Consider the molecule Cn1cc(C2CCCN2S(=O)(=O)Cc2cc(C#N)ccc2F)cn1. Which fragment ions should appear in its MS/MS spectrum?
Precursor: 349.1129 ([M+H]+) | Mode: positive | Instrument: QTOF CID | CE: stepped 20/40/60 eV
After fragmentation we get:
95.0617:7 108.0566:17 122.0723:14 123.0802:14 134.0409:30 150.1036:14 203.0989:23 349.1137:100
Ion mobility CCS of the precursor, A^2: 170.1
